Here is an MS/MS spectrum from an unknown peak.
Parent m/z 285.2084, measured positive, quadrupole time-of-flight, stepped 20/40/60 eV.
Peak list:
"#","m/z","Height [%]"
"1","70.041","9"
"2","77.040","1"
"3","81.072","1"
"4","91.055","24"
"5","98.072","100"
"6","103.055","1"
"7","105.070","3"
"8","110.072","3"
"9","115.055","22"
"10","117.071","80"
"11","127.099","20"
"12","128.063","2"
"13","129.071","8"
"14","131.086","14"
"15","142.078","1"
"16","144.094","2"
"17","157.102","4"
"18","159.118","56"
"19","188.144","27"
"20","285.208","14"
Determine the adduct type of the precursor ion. [M+H]+. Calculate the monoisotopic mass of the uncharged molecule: 284.2001. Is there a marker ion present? 91.055 = benzyl/tropylium. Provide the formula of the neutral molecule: C17H24N4. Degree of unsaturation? 8. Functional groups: secondary amine, benzene ring. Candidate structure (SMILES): CCn1cnnc1CNC1CC(c2ccccc2)C1(C)C.
